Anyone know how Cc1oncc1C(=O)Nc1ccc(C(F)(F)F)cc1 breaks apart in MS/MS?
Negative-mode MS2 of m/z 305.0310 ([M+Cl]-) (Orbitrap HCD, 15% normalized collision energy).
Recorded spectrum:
strong (>30%): 269.0534 [C12H8F3N2O2-]
medium (5-30%): 82.0293 [C4H4NO-]
